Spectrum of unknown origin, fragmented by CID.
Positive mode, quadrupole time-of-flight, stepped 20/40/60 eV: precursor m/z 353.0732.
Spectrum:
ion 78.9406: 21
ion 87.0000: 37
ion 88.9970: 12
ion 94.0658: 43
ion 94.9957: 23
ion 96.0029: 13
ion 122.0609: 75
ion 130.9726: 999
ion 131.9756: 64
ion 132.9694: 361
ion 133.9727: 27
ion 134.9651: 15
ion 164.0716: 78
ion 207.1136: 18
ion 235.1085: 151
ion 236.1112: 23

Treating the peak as [M+H]+ leaves a neutral of 353.0732 - 1.0073 = 352.0659 Da.
Elemental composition C16H17ClN2O3S (+3.1 ppm, RDBE 9), picked from 138 formulas within 10 ppm.
Candidate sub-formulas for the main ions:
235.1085 C12H15N2O3+, loss of C4H3ClS
164.0716 C9H10NO2+, loss of C7H8ClNOS
130.9726 C5H4ClS+, loss of C11H14N2O3
122.0609 C7H8NO+, loss of C9H10ClNO2S
94.0658 C6H8N+, loss of C10H10ClNO3S
Solution: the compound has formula C16H17ClN2O3S and SMILES c1cc(NC(C)=O)ccc1OCC(=O)N(C)Cc1ccc(Cl)s1.
